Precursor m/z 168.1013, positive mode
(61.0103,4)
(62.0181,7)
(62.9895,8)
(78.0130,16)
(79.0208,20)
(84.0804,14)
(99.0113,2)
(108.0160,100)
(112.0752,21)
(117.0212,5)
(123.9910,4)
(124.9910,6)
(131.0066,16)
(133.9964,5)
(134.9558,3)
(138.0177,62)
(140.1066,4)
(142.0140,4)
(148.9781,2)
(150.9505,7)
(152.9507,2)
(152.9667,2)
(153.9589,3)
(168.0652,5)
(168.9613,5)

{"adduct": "[M+H-H2O]+", "neutral_mass": "185.1052", "candidate_formulas": "C9H15NO3 (-3.3 ppm)", "formula": "C9H15NO3", "instrument": "Orbitrap ID-X", "collision_energy": "20% (normalized)"}
